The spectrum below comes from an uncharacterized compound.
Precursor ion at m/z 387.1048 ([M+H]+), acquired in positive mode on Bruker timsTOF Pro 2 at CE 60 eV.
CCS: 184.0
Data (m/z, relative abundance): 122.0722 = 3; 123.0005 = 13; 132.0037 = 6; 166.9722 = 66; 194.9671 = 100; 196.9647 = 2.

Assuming [M+H]+, subtracting the adduct gives 387.1048 - 1.0073 = 386.0975 Da for the neutral.
Accurate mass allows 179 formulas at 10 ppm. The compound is C19H19ClN4OS (+1.8 ppm, 12 rings plus double bonds).
MS2 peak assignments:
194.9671 C9H4ClOS+, loss of C10H16N4
166.9722 C8H4ClS+, loss of C11H16N4O
132.0037 C8H4S+, loss of C11H16ClN4O
Bond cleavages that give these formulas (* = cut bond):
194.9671 *C(=O)c1sc2ccccc2c1Cl
166.9722 *c1sc2ccccc2c1Cl
132.0037 *c1sc2ccccc2c1*
ID: Cc1ccc(N2CCCN(C(=O)c3sc4ccccc4c3Cl)CC2)nn1  FORMULA: C19H19ClN4OS
